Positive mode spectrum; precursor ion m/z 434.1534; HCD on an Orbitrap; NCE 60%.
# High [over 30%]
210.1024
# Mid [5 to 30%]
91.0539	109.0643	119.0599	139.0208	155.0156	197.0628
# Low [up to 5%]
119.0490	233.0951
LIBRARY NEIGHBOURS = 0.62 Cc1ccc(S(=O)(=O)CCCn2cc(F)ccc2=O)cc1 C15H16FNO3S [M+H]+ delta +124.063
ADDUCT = [M+H]+
CANDIDATE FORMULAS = C15H25FN7O3PS (0.0 ppm), C24H23N3O3S (+0.3 ppm), C18H28ClF4NO2S (-1.0 ppm), C22H25FNO5P (+1.6 ppm); 97 CHNOPSFCl formulas within 5 ppm
FORMULA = C24H23N3O3S
PRECURSOR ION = C24H24N3O3S+
SMILES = Cc1ccc(S(=O)(=O)CCCC(=O)Nc2ccccc2-c2nc3ccccc3[nH]2)cc1
